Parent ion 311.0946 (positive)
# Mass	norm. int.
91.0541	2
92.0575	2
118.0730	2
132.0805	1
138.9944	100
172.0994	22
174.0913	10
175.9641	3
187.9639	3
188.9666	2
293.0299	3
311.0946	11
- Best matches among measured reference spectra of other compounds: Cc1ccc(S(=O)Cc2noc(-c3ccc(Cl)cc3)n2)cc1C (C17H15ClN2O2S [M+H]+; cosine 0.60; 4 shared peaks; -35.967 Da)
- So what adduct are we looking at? [M+H-H2O]+
- What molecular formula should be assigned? C18H17ClN2O2
- Assign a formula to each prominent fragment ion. 174.0913 C11H12NO+, 172.0994 C11H12N2+, 138.9944 C7H4ClO+
- Propose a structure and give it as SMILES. Cn1cc(C(O)CNC(=O)c2cccc(Cl)c2)c2ccccc21
- Instrument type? Orbitrap ID-X
- Which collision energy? NCE 30
